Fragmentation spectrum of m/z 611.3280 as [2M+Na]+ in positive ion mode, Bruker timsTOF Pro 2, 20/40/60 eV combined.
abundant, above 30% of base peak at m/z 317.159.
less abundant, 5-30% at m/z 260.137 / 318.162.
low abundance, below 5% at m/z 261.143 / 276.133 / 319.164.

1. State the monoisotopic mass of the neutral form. 294.1692
2. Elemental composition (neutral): C14H22N4O3
3. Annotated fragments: 317.159 C14H22N4NaO3+, 260.137 C12H19N3NaO2+
4. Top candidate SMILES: Cc1nonc1CNC(=O)N1CCC2(O)CCCCC2C1
